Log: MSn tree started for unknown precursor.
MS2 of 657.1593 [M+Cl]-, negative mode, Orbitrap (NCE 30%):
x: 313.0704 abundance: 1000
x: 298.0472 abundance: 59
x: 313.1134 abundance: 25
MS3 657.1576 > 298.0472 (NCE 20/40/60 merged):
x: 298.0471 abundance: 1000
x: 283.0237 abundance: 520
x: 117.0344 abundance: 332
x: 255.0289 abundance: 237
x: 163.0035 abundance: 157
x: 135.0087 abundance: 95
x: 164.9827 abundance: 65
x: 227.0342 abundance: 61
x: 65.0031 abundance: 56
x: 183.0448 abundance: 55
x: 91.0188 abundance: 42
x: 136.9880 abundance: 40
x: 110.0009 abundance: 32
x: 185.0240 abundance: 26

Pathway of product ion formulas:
C29H34ClO15- -(C13H24ClO9)-> C16H10O6-
- Top-ranked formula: C29H34O15
- Origin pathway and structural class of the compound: Shikimates and Phenylpropanoids > Flavonoids
- SMILES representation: COc1ccc(-c2cc(=O)c3c(O)c(OC)c(OC4OC(COC5OC(C)C(O)C(O)C5O)C(O)C(O)C4O)cc3o2)cc1
- So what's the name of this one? Pectolinarin
